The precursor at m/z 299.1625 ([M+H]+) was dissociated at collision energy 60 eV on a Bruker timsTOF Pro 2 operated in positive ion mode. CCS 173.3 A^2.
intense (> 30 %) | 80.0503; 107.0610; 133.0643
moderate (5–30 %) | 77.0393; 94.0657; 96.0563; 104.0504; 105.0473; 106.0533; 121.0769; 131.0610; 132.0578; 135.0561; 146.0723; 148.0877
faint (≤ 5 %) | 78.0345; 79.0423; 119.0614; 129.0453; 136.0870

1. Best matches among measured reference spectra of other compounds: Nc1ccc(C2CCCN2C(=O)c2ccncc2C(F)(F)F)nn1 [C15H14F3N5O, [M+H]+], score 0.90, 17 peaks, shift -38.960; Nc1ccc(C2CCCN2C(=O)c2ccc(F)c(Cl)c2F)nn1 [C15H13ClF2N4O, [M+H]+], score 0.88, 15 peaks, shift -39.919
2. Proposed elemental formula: C15H18N6O
3. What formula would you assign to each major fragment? 146.0723 C8H8N3+, 107.0610 C6H7N2+, 80.0503 C5H6N+
4. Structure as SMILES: Cc1ncc(C(=O)N2CCCC2c2ccc(N)nn2)c(C)n1
